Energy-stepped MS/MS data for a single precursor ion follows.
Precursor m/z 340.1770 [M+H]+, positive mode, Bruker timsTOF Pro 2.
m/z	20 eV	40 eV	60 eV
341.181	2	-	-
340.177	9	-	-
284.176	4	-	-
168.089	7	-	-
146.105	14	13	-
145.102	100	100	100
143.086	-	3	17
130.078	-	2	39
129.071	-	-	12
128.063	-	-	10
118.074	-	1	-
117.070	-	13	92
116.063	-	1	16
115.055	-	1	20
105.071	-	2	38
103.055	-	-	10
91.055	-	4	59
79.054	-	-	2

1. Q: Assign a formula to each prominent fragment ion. 145.102 C11H13+; 143.086 C11H11+; 130.078 C10H10+; 129.071 C10H9+; 117.070 C9H9+; 116.063 C9H8+; 115.055 C9H7+; 105.071 C8H9+
2. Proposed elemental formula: C18H21N5O2
3. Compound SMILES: CC1(C(=O)N2CC(n3cc(C(N)=O)nn3)C2)CCCc2ccccc21
